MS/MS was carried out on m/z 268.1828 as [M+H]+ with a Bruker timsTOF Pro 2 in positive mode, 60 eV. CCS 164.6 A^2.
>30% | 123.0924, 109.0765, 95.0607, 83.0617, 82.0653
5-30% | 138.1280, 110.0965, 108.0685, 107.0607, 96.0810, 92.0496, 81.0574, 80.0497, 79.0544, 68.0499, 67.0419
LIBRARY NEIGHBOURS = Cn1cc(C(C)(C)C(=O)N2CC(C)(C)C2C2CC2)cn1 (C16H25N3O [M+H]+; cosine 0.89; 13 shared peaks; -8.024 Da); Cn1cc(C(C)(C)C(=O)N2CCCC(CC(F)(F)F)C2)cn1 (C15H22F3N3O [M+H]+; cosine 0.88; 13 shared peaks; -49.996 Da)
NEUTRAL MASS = 267.1747
CANDIDATE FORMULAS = C16H26ClN (+0.5 ppm), C14H22FN3O (+3.1 ppm), C7H19F2N9 (+8.9 ppm), C9H25N5O2S (+9.8 ppm); 10 CHNOPSFCl formulas within 10 ppm
FORMULA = C14H22FN3O
GROUPS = amide; piperidine; pyrazole
SMILES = Cn1cc(C(C)(C)C(=O)N2CCCC(C)(F)C2)cn1
